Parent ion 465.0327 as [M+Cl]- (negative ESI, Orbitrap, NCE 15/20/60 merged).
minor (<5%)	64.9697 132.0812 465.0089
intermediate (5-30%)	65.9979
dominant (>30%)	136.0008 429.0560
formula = C18H17F3N2O3S2
smiles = Cc1sc(-c2cc(C(F)(F)F)on2)cc1S(=O)(=O)NCC(C)c1ccccc1
